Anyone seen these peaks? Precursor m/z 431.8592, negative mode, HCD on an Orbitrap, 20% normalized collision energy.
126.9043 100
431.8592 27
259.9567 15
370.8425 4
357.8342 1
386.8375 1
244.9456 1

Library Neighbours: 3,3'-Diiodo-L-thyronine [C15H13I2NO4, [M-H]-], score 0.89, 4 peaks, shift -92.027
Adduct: [M-H]-
Formula: C9H9I2NO3
Fragments: 370.8425 C8H5I2O-, 259.9567 C8H7INO-, 126.9043 I-
Diagnostic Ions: 126.9043 = iodide
Np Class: Amino acids and Peptides / Small peptides
Smiles: NC(Cc1cc(I)c(O)c(I)c1)C(=O)O
Name: 3,5-Diiodo-L-tyrosine
Reported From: Homo sapiens
